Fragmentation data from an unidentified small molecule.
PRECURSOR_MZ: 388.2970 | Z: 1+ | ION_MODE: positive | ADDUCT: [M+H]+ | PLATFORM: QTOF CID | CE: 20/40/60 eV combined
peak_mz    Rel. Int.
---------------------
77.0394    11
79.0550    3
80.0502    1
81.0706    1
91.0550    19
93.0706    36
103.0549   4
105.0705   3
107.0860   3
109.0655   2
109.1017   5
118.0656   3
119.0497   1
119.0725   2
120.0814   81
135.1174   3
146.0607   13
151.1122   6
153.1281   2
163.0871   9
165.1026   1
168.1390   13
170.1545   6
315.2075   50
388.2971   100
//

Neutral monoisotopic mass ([M+H]+): 388.2970 - 1.0073 = 387.2897 Da
With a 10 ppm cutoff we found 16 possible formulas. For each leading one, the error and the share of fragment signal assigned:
C16H37N9S +1.2 ppm, 78%
C23H37N3O2 +3.0 ppm, 99%
C16H34FN9O +6.9 ppm, 89%
Given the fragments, C23H37N3O2 is the most plausible formula (+3.0 ppm; RDBE 7).
Assign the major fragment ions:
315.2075 C19H27N2O2+, loss of diethylamine (C4H11N)
146.0607 C9H8NO+, loss of C14H30N2O
120.0814 C8H10N+, loss of C15H28N2O2
93.0706 C7H9+, loss of C16H29N3O2
91.0550 C7H7+, loss of C16H31N3O2; benzyl/tropylium
Possible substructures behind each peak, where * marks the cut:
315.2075 *Cc1ccc(CNC(=O)NC2CCC3(CCOCC3)CC2)cc1
146.0607 *Cc1ccc(CNC(*)=O)cc1
120.0814 *Cc1ccc(CN*)cc1
The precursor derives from 3-({4-[(diethylamino)methyl]phenyl}methyl)-1-{3-oxaspiro[5.5]undecan-9-yl}urea (C23H37N3O2), SMILES CCN(CC)Cc1ccc(CNC(=O)NC2CCC3(CCOCC3)CC2)cc1.
